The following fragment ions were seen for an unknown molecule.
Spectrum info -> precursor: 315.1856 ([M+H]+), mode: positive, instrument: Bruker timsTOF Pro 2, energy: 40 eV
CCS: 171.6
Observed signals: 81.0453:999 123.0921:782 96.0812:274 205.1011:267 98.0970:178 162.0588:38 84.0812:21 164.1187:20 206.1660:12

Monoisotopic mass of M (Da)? 314.1776. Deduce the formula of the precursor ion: C14H27N4O2S+. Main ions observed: 205.1011 C8H17N2O2S+, 162.0588 C6H12NO2S+, 123.0921 C7H11N2+, 98.0970 C6H12N+, 96.0812 C6H10N+, 81.0453 C4H5N2+. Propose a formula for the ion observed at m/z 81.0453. C4H5N2+. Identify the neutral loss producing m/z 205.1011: C6H10N2. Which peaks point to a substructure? 84.0812 = tetrahydropyridinium (piperidine type). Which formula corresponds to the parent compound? C14H26N4O2S. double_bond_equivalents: 4. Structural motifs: tertiary amine; sulfonamide; piperidine; imidazole. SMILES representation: CC(C)n1ccnc1CN1CCCC(S(=O)(=O)N(C)C)C1.
